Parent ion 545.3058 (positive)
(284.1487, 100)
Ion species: [2M+Na]+
Enter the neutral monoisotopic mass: 261.1590
Neutral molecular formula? C13H19N5O
Annotate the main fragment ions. 284.1487 C13H19N5NaO+
Instrument: Bruker timsTOF Pro 2
Energy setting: 20/40/60 eV combined
Collision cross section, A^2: 264.4
